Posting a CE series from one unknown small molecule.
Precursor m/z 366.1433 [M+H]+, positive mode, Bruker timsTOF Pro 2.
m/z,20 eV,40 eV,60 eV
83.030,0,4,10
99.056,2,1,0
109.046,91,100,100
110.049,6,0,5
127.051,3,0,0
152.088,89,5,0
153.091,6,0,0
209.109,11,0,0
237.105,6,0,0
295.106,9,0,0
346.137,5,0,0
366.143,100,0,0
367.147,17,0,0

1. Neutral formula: C18H18F3N3O2
2. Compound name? N-{[(3,4-difluorophenyl)carbamoyl]methyl}-2-{[(4-fluorophenyl)methyl](methyl)amino}acetamide
3. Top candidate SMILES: CN(CC(=O)NCC(=O)Nc1ccc(F)c(F)c1)Cc1ccc(F)cc1
